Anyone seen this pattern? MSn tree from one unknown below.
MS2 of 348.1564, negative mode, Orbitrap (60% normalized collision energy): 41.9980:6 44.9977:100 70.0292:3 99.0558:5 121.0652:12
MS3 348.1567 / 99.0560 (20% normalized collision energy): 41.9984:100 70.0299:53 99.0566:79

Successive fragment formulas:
C17H22N3O5-, minus C13H15NO4 gives C4H7N2O-
ADDUCT: [M+HCOO]-
FORMULA: C16H21N3O3
SMILES: CCc1cccc2c1OCCC2NC(=O)N1CCNC(=O)C1
